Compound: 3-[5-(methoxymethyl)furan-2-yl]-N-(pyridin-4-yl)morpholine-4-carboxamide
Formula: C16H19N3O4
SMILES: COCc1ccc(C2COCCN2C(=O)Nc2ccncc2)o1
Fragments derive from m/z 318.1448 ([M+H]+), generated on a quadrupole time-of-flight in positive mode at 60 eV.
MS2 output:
HIGH, >30% | 121.040
MID, 5-30% | 95.050,95.061,123.045
LOW, <5% | 77.040,78.034,93.045,97.065
